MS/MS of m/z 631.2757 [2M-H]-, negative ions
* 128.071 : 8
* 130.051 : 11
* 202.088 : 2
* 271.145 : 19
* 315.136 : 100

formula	C17H20N2O4
precursor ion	C34H39N4O8-
groups	carboxylic acid, amide, benzene ring, indole, morpholine
name	4-[3-(7-methyl-1H-indol-3-yl)propanoyl]morpholine-3-carboxylic acid
smiles	Cc1cccc2c(CCC(=O)N3CCOCC3C(=O)O)c[nH]c12
instrument	Bruker timsTOF Pro 2
collision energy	20/40/60 eV combined
ccs	235.7
